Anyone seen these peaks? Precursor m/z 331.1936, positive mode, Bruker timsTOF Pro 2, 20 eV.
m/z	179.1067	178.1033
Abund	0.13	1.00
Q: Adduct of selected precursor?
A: [M+H]+
Q: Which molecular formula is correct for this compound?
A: C18H23FN4O
Q: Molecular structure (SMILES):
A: OC1CC(NCc2c(F)cccc2N2CCCC2)C1n1cccn1
